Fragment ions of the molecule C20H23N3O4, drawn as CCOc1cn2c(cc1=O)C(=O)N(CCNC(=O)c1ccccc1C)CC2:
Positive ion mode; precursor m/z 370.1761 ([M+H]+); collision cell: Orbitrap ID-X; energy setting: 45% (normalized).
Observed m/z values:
119.049 1.00; 181.061 0.42; 209.092 0.40
370.176 0.10; 162.091 0.07; 91.054 0.03
